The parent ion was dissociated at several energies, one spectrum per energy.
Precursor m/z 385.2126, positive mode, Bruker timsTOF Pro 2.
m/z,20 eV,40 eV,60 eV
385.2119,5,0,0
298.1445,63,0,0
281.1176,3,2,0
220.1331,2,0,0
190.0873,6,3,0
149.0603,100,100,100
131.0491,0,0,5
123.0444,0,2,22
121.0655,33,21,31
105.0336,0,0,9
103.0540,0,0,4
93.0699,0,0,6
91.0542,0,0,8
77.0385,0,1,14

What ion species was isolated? [M+H]+. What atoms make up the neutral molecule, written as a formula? C22H28N2O4. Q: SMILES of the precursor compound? c1(CNCC(c2ccc(OC)cc2)N2CCOCC2)ccc2c(c1)OCCO2. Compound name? [(2,3-dihydro-1,4-benzodioxin-6-yl)methyl][2-(4-methoxyphenyl)-2-(morpholin-4-yl)ethyl]amine.
